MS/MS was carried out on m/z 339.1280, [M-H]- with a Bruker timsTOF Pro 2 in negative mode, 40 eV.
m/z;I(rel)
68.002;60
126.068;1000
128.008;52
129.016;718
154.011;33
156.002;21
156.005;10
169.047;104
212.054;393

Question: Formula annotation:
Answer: C15H18F2N4O3
Question: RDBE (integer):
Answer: 8
Question: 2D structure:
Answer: CN(C)Cc1nc(C(C)(C)NC(=O)c2cc(F)c(O)c(F)c2)no1
Question: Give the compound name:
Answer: N-(2-{5-[(dimethylamino)methyl]-1,2,4-oxadiazol-3-yl}propan-2-yl)-3,5-difluoro-4-hydroxybenzamide
